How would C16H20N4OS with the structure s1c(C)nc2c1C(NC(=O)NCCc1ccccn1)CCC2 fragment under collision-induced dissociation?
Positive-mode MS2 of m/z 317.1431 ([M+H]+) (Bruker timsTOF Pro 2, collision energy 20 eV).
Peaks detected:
Dominant [>30%] at m/z 152.0535 [C8H10NS+].
Intermediate [5-30%] at m/z 149.0714 [C8H9N2O+], 166.0981 [C8H12N3O+], 123.0921 [C7H11N2+], 169.0804 [C8H13N2S+], 154.0502.
Minor [<5%] at m/z 317.1425 [C16H21N4OS+], 106.0654 [C7H8N+].
CCS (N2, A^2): 177.5
